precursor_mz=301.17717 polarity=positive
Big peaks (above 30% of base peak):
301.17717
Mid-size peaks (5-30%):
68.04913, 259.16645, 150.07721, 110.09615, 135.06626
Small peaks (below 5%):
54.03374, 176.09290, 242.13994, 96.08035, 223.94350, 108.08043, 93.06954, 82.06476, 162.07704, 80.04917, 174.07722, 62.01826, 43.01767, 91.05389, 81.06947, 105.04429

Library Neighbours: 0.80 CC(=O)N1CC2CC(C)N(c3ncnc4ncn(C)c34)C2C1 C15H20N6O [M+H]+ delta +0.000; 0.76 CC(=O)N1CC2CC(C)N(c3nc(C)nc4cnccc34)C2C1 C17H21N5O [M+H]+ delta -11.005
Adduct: [M+H]+
Candidate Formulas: C15H20N6O (+0.1 ppm), C17H23F3O (-0.7 ppm), C15H28N2S2 (+1.7 ppm), C10H20F4N6 (+4.5 ppm); 10 CHNOPSFCl formulas within 5 ppm
Formula: C15H20N6O
Fragments: 259.16645 C13H19N6+; 150.07721 C6H8N5+; 68.04913 C4H6N+
Rdbe: 9
Smiles: CC(=O)N1CC2CC(C)N(c3ccc4nnc(C)n4n3)C2C1
Instrument: Orbitrap ID-X, MSn scans merged into one pseudo-MS2
Collision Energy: stepped or merged NCE 15/20/40/60
